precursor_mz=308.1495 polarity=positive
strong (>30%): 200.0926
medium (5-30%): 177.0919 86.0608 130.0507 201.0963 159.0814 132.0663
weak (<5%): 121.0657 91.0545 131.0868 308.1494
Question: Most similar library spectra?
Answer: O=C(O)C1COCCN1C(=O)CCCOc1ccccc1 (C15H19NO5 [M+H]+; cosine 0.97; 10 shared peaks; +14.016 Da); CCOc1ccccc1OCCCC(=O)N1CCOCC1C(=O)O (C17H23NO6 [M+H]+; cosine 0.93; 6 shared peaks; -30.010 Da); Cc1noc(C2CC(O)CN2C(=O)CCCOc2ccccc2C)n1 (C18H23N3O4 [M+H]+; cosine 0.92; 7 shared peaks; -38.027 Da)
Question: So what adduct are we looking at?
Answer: [M+H]+
Question: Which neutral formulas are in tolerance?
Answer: C16H21NO5 (+0.8 ppm), C9H19ClFN9 (-4.5 ppm), C14H18FN5O2 (-7.3 ppm), C15H22N3O2P (-8.9 ppm); 24 CHNOPSFCl formulas within 10 ppm
Question: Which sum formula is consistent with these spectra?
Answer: C16H21NO5
Question: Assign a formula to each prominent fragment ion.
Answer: 200.0926 C9H14NO4+, 177.0919 C11H13O2+, 86.0608 C4H8NO+
Question: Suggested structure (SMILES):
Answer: Cc1ccccc1OCCCC(=O)N1CCOCC1C(=O)O
Question: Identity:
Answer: 4-[4-(2-methylphenoxy)butanoyl]morpholine-3-carboxylic acid
Question: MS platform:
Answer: Bruker timsTOF Pro 2
Question: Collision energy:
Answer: 20/40/60 eV combined
Question: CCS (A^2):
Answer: 172.9
